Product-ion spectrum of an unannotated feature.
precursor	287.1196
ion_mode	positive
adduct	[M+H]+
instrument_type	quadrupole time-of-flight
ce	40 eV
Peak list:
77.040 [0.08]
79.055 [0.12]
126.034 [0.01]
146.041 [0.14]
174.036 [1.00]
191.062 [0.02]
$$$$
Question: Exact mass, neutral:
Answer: 286.1118
Question: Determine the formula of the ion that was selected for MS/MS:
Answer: C16H16FN2O2+
Question: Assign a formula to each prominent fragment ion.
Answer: 174.036 C10H5FNO+; 146.041 C9H5FN+
Question: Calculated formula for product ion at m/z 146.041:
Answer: C9H5FN+
Question: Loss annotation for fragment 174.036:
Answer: C6H11NO
Question: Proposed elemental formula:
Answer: C16H15FN2O2
Question: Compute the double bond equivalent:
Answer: 10
Question: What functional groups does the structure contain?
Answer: amide; alcohol; benzene ring; pyridine; aryl fluoride
Question: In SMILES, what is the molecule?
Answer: O=C(NC1C=CC(CO)C1)c1cc(F)cc2cccnc12
